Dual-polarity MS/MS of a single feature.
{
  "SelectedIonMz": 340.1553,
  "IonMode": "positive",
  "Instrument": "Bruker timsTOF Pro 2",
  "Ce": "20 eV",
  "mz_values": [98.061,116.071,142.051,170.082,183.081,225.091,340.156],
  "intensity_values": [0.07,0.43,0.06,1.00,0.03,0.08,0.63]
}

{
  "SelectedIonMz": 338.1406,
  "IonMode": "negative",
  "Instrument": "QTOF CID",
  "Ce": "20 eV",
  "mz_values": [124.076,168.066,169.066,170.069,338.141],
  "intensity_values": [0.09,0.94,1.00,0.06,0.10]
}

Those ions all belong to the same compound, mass 339.1480 from 340.1553 as [M+H]+, 339.1479 from 338.1406 as [M-H]-.
Formula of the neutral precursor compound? C20H21NO4
What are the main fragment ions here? from the [M-H]- precursor, 169.066 C12H9O-, 168.066 C8H10NO3-, 124.076 C7H10NO-
Structure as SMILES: c1ccccc1-c1ccccc1OCCC(=O)N1CCC(C(=O)O)C1
